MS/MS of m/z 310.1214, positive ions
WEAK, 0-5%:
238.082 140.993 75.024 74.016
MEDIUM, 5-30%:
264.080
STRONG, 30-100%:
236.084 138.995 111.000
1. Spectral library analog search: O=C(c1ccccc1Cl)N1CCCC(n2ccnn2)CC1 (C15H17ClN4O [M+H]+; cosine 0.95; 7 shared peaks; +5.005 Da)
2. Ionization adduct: [M+H]+
3. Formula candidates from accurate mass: C9H20ClN7OS (+0.9 ppm), C16H20ClNO3 (+3.1 ppm), C22H15NO (-4.0 ppm); 40 CHNOPSFCl formulas within 10 ppm
4. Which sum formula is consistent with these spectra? C16H20ClNO3
5. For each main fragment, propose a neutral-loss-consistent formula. 264.080 C14H15ClNO2+, 236.084 C13H15ClNO+, 138.995 C7H4ClO+, 111.000 C6H4Cl+, 75.024 C6H3+
6. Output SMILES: CCOC(=O)C1(NC(=O)c2ccccc2Cl)CCCCC1
7. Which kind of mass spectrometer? Bruker timsTOF Pro 2
8. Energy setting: 20/40/60 eV combined
9. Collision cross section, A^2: 165.9
